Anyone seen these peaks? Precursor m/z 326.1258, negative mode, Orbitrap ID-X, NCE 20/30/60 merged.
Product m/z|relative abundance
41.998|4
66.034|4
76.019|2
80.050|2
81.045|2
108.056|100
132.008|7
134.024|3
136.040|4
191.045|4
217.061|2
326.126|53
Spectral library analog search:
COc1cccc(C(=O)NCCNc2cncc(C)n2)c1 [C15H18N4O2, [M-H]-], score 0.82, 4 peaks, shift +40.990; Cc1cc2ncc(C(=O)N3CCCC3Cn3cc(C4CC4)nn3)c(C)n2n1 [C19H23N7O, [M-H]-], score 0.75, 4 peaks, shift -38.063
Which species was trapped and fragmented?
[M-H]-
Best-fit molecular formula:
C16H17N5O3
Major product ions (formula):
191.045 C9H7N2O3-, 136.040 C7H6NO2-, 108.056 C5H6N3-, 66.034 C4H4N-, 41.998 CNO-
Which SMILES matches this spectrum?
C1(c2cn(C3CN(C(=O)Nc4ccc5c(c4)OCO5)C3)nn2)CC1
